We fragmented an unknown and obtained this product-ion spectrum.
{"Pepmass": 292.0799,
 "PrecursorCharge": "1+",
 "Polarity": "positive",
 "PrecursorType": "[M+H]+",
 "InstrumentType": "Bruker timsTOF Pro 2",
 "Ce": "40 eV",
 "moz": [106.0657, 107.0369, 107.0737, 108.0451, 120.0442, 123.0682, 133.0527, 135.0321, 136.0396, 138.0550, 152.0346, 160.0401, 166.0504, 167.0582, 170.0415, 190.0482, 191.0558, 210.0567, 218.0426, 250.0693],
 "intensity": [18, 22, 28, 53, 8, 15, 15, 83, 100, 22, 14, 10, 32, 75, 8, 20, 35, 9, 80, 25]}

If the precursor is [M+H]+, then M = 292.0799 - 1.0073 = 291.0726 Da.
Elemental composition C12H12F3NO4 (+2.7 ppm, RDBE 6), picked from 44 formulas within 10 ppm.
Annotated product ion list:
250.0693 C10H11F3NO3+, loss of ketene (C2H2O)
218.0426 C9H7F3NO2+, loss of C3H6O2
191.0558 C8H8F3NO+, loss of C4H5O3
190.0482 C8H7F3NO+, loss of C4H6O3
167.0582 C8H9NO3+, loss of C4H4F3O
166.0504 C8H8NO3+, loss of C4H5F3O
138.0550 C7H8NO2+, loss of C5H5F3O2
136.0396 C7H6NO2+, loss of C5H7F3O2
123.0682 C7H9NO+, loss of C5H4F3O3
For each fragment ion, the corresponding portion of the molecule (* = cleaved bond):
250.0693 *Nc1ccc(C(=O)OC)cc1OCC(F)(F)F
191.0558 *Nc1ccc(*)cc1OCC(F)(F)F
190.0482 *Nc1ccc(*)cc1OCC(F)(F)F
167.0582 *Nc1ccc(C(=O)OC)cc1O*
The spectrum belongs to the C12H12F3NO4 compound O=C(OC)c1ccc(NC(C)=O)c(OCC(F)(F)F)c1.
